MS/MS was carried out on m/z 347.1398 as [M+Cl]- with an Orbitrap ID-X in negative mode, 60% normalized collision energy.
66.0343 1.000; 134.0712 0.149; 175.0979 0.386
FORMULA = C16H20N6O
SMILES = Cc1nn(C)c(C)c1-c1cc(C(=O)NCCn2cccc2)[nH]n1
